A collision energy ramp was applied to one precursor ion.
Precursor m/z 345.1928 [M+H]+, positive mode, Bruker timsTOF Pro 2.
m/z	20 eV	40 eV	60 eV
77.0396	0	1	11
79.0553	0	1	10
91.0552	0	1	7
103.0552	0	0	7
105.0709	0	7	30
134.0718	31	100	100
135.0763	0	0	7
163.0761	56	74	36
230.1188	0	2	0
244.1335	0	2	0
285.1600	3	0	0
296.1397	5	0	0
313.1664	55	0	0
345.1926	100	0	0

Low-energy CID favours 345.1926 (C18H25N4O3+), whereas high-energy CID favours 134.0718 (C7H8N3+).
List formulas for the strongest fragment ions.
313.1664 C17H21N4O2+, 163.0761 C10H11O2+, 134.0718 C7H8N3+, 105.0709 C8H9+, 77.0396 C6H5+
Assigned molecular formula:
C18H24N4O3
Write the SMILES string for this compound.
c1c(C(=O)NC2CCc3nc(COC)nn3C2)cc(C)c(OC)c1C
Chemical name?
4-methoxy-N-[2-(methoxymethyl)-5H,6H,7H,8H-[1,2,4]triazolo[1,5-a]pyridin-6-yl]-3,5-dimethylbenzamide
